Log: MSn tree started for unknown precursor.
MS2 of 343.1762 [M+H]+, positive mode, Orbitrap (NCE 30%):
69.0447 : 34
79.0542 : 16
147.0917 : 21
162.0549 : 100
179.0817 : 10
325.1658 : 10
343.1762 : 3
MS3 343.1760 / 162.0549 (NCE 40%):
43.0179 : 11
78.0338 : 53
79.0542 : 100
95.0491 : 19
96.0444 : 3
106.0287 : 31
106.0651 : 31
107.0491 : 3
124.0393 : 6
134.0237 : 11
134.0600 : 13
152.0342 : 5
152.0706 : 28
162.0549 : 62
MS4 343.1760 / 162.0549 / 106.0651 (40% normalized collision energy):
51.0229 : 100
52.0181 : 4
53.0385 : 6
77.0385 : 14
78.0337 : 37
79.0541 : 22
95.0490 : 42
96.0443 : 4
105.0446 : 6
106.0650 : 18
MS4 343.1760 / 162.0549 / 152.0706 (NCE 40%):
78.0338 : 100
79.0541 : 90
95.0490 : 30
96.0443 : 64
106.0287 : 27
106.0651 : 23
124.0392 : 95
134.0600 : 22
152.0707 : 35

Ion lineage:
C18H23N4O3+, minus C9H15N3O gives C9H8NO2+, minus C2O2 gives C7H8N+
Q: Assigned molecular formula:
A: C18H22N4O3
Q: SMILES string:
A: O=C(NC1CC(Cn2cccn2)CC1O)c1cnc2c(c1)CCCO2
